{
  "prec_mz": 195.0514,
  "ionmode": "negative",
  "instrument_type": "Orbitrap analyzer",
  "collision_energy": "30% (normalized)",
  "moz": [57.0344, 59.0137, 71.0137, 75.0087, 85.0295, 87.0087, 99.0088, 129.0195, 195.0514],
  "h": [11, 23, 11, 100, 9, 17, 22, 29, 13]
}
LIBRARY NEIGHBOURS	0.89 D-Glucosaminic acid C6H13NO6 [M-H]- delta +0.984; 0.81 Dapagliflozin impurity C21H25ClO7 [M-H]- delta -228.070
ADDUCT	[M-H]-
CANDIDATE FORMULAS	C6H12O7 (+1.9 ppm), C5H10F2N4S (-3.8 ppm), C7H11ClF2N2 (+4.0 ppm), C7H8N4O3 (-4.9 ppm); 5 CHNOPSFCl formulas within 5 ppm
FORMULA	C6H12O7
PRECURSOR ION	C6H11O7-
SMILES	O=C(O)C(O)C(O)C(O)C(O)CO
NAME	gluconic acid
REPORTED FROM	Escherichia coli, Arabidopsis thaliana and 6 more
